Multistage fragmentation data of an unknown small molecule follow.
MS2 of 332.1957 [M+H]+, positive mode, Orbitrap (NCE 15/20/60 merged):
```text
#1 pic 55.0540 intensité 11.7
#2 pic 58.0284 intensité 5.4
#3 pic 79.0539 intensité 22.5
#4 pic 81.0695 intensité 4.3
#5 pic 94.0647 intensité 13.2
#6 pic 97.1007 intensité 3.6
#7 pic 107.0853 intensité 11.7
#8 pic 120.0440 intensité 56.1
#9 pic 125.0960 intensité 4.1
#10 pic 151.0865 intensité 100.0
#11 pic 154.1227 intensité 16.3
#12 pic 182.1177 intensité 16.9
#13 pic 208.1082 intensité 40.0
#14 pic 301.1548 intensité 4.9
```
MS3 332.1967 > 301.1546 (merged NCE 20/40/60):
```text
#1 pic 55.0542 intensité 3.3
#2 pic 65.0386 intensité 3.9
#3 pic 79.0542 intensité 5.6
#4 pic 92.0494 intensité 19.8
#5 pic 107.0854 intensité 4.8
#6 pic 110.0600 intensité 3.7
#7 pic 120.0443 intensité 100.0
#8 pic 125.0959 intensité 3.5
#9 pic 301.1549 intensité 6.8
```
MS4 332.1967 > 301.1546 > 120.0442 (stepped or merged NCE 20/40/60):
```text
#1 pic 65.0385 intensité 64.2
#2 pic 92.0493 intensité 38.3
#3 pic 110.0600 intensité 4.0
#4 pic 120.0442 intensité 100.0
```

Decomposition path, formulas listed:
C18H26N3O3+ -(CH5N)-> C17H21N2O3+ -(C10H15NO2)-> C7H6NO+
FORMULA: C18H25N3O3
SMILES: CNC(=O)c1ccc(NC(=O)CNC(=O)CCC2CCCC2)cc1
